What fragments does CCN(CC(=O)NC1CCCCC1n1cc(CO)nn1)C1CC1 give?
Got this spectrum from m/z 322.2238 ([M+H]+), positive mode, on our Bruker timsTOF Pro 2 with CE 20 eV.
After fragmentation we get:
(98.0967; 47) <C6H12N+>;(125.1077; 3) <C7H13N2+>;(126.0917; 25) <C7H12NO+>;(138.1279; 3);(181.1701; 3) <C11H21N2+>;(209.1656; 7) <C12H21N2O+>;(223.1817; 2) <C13H23N2O+>;(237.1718; 8);(322.2245; 100) <C16H28N5O2+>
Collision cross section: 173.2
